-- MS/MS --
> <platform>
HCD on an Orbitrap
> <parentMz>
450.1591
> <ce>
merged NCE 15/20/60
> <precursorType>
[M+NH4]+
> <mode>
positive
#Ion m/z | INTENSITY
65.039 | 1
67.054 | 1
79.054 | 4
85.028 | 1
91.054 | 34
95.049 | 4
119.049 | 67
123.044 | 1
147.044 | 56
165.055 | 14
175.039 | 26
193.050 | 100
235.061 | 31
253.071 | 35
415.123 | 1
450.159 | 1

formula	C18H24O12
rdbe	7
class	Lipids and lipid-like molecules > Prenol lipids > Terpene glycosides
groups	carboxylic acid; ester; alcohol; glycoside
smiles	CC(=O)OCC1=CC(O)C2C(C(=O)O)=COC(OC3OC(CO)C(O)C(O)C3O)C12
name	Asperulosidic acid
